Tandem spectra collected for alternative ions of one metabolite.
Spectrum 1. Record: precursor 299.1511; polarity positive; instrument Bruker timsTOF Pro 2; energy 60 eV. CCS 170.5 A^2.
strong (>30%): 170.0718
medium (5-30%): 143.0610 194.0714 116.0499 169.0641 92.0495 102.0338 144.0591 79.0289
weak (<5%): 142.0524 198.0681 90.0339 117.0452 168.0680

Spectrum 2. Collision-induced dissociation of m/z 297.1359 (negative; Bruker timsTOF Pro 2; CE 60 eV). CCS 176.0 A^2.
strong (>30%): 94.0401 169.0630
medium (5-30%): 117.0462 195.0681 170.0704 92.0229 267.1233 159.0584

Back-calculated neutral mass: 298.1438 from 299.1511 as [M+H]+, 298.1432 from 297.1359 as [M-H]-.
{"formula": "C16H18N4O2", "fragments": "from the [M-H]- precursor, 195.0681 C11H7N4-; 117.0462 C7H5N2-; 94.0401 C4H4N3-", "smiles": "CC1(CNC(=O)c2cccc(Nc3ncccn3)c2)COC1"}
